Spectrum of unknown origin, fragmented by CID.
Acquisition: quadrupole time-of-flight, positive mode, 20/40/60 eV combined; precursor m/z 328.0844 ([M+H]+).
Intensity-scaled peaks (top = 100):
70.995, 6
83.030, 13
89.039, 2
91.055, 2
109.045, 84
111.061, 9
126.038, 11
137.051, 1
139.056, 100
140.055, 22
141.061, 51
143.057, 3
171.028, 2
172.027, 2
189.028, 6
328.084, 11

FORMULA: C15H18FNO2S2
SMILES: COc1ccc(F)cc1CS(=O)Cc1csc(C(C)C)n1
